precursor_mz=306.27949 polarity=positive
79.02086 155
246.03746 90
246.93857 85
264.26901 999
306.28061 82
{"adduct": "[M+H-2H2O]+", "formula": "C20H39NO3", "fragments": "264.26901 C18H34N+", "diagnostic_ions": "264.26901 = d18:1 sphingoid base", "class": "Lipids and lipid-like molecules > Sphingolipids > Ceramides", "name": "N-acetylsphingosine", "smiles": "CCCCCCCCCCCCCC=CC(O)C(CO)NC(C)=O", "instrument": "Orbitrap ID-X", "collision_energy": "NCE 20%"}
